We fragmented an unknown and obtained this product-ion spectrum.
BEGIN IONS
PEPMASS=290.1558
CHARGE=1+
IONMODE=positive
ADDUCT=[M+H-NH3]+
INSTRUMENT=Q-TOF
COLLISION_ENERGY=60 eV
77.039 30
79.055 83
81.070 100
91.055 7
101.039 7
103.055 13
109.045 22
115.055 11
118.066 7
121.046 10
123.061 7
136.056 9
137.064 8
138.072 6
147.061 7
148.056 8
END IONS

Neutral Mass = 306.1744
Precursor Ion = C17H21FNO2+
Fragments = 81.070 C6H9+; 79.055 C6H7+; 77.039 C6H5+
Diagnostic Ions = 109.045 = fluorobenzyl, 77.039 = phenyl
Formula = C17H23FN2O2
Groups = amide, primary amine, benzene ring, morpholine, aryl fluoride
Smiles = NC1CCCC(C(=O)N2CCOC(c3cccc(F)c3)C2)C1
